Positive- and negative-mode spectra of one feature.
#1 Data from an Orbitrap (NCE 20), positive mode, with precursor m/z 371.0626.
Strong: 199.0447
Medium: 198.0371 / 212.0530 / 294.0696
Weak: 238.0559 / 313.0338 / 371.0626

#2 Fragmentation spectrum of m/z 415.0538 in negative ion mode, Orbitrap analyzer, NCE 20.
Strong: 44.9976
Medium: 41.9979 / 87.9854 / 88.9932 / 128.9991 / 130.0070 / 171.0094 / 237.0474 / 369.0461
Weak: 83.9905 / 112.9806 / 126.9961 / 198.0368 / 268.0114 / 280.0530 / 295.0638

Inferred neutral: 370.0553 from 371.0626 as [M+H]+; 370.0556 from 415.0538 as [M+HCOO]-
Question: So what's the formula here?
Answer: C17H14N4O2S2
Question: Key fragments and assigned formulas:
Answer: from the [M+HCOO]- precursor, 41.9979 CNO-
Question: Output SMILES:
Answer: NC(=O)CSc1nnc(CN2c3ccccc3Sc3ccccc32)o1
